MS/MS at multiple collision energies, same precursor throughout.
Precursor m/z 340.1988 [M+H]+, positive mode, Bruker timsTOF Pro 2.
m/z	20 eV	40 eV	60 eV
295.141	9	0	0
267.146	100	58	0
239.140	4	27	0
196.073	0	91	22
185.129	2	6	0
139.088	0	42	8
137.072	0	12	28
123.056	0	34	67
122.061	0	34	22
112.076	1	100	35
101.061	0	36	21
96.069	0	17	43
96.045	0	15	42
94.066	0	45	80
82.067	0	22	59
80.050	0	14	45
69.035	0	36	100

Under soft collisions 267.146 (C12H19N4O3+) leads; under hard collisions 69.035 (C4H5O+) leads.
Which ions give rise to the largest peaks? 267.146 C12H19N4O3+; 196.073 C8H10N3O3+; 139.088 C7H11N2O+; 137.072 C7H9N2O+; 123.056 C6H7N2O+; 112.076 C6H10NO+; 101.061 C5H9O2+; 96.069 C5H8N2+
Formula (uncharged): C15H25N5O4
SMILES: CCNC(=O)C(NC(=O)c1cn(C2COCC2OC)nn1)C(C)C
